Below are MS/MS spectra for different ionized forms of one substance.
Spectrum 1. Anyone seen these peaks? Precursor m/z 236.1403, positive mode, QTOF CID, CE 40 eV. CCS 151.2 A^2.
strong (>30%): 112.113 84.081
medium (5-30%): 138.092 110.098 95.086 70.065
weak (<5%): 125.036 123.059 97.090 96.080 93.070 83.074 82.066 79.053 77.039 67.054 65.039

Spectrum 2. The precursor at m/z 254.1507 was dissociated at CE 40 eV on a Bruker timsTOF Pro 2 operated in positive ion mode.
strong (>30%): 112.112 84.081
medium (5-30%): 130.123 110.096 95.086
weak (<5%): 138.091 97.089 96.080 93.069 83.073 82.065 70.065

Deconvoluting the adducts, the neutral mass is 253.1436 from 236.1403 as [M+H-H2O]+, 253.1434 from 254.1507 as [M+H]+.
{"formula": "C12H19N3O3", "fragments": "from the [M+H]+ precursor, 130.123 C7H16NO+; 112.112 C7H14N+; 110.096 C7H12N+; 95.086 C7H11+; 84.081 C5H10N+", "smiles": "O=C(Nc1conc1C)N1CCCCC1C(C)O"}
